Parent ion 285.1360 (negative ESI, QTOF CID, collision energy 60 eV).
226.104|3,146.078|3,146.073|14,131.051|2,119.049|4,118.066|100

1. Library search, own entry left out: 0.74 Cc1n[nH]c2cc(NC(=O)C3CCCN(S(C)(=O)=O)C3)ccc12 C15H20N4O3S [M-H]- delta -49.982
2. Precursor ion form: [M-H]-
3. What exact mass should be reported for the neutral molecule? 286.1430
4. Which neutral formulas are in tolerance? C15H18N4O2 (+1.1 ppm), C12H19FN4O3 (-2.9 ppm), C13H17F3N4 (+9.6 ppm); 24 CHNOPSFCl formulas within 10 ppm
5. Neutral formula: C15H18N4O2
6. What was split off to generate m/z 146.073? C7H9NO2
7. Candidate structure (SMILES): Cc1n[nH]c2cc(NC(=O)CC3CCN(C)C3=O)ccc12
